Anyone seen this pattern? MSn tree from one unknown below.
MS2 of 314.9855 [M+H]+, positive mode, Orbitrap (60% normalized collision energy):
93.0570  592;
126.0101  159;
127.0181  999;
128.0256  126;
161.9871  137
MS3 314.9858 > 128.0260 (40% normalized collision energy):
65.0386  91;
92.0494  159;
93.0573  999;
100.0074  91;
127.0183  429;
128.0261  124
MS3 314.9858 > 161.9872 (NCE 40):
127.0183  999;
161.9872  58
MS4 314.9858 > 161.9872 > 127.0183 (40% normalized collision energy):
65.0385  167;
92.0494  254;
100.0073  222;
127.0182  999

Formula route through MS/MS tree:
C13H10Cl3N2O+ -(C7H3Cl2NO)-> C6H7ClN+
C13H10Cl3N2O+ -(C7H4ClNO)-> C6H6Cl2N+ -(Cl)-> C6H6ClN+
{"formula": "C13H9Cl3N2O", "class": "Benzenoids > Benzene and substituted derivatives > Halobenzenes", "smiles": "O=C(Nc1ccc(Cl)cc1)Nc1ccc(Cl)c(Cl)c1", "name": "Triclocarban"}
